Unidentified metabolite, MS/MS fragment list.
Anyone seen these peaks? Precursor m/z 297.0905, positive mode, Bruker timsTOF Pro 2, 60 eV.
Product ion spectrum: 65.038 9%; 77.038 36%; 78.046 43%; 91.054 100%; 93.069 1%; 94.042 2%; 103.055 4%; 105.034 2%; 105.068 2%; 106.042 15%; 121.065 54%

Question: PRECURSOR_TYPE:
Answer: [M+H]+
Question: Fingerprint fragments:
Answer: 91.054 = benzyl/tropylium, 77.038 = phenyl
Question: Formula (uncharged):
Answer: C13H16N2O4S
Question: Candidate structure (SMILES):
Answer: CCc1noc(CS(=O)(=O)Cc2cccc(OC)c2)n1
